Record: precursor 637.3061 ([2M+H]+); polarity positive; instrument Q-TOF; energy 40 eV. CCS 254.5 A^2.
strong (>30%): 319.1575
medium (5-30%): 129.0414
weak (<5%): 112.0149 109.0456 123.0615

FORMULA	C16H19FN4O2
PRECURSOR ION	C32H39F2N8O4+
